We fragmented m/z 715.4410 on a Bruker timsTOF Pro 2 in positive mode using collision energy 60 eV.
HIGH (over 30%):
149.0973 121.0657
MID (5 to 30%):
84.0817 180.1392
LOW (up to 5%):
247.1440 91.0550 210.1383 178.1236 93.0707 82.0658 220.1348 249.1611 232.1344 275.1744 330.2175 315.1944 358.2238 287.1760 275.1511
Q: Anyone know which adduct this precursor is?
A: [2M+H]+
Q: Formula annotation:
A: C19H27N5O2
Q: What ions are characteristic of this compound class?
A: 91.0550 = benzyl/tropylium; 84.0817 = tetrahydropyridinium (piperidine type)
Q: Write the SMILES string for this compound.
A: COc1ccccc1CC(C)N(C)C(=O)c1cn(C2CCNCC2)nn1
